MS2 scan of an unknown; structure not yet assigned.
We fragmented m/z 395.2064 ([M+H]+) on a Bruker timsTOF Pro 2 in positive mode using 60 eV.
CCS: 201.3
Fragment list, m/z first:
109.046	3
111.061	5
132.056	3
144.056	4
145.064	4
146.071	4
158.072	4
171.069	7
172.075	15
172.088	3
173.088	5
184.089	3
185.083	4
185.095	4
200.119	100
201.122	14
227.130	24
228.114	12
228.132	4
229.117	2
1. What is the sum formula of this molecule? C20H25F3N4O
2. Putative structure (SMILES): Cc1cc(C(=O)NC2CCCC(C(F)(F)F)C2)c2nc3n(c2n1)CCCCC3
